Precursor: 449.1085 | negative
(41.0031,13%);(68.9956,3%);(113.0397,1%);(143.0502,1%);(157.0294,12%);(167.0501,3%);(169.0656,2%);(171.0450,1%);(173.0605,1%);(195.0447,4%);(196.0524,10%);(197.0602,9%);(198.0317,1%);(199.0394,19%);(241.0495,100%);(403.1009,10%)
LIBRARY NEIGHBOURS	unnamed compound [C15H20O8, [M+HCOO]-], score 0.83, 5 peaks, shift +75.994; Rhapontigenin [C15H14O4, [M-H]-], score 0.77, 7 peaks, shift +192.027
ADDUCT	[M+HCOO]-
CANDIDATE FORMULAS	C15H27Cl2FN2O3S (-0.1 ppm), C20H20O9 (-1.1 ppm), C10H21ClF4N4O6 (+4.3 ppm), C12H18FN8O5P (-4.7 ppm); 100 CHNOPSFCl formulas within 5 ppm
FORMULA	C20H20O9
FRAGMENTS	403.1009 C20H19O9-, 241.0495 C14H9O4-, 197.0602 C13H9O2-, 196.0524 C13H8O2-, 195.0447 C13H7O2-, 41.0031 C2HO-
SMILES	OCC1OC(Oc2cc(O)cc(-c3cc4ccc(O)cc4o3)c2)C(O)C(O)C1O
NAME	MMGP
MAIN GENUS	Morus
INSTRUMENT	Orbitrap ID-X, MSn scans merged into one pseudo-MS2
COLLISION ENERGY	merged NCE 15/20/40/60
